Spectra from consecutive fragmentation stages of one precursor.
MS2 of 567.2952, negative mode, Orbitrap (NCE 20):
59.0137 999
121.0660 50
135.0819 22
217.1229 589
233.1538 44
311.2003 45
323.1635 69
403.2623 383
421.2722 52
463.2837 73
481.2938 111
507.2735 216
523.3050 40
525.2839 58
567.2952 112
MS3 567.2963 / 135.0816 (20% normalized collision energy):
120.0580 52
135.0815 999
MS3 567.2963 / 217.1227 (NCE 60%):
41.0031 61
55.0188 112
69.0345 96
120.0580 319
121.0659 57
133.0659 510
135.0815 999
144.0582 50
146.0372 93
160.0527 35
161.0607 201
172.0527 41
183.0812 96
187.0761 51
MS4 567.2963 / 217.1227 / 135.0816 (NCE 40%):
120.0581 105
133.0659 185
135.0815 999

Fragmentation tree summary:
C33H43O8-, minus C24H32O7 gives C9H11O-
C33H43O8-, minus C19H26O6 gives C14H17O2-, minus C5H6O gives C9H11O-
{"adduct": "[M-H]-", "formula": "C33H44O8", "smiles": "CC(=O)OC1CC2(C)C(CCC3C4(C)C=CC(=O)C(C)C4C(OC(C)=O)C(=O)C32C)C1=C(CCC=C(C)C)C(=O)O", "name": "helvolic acid"}
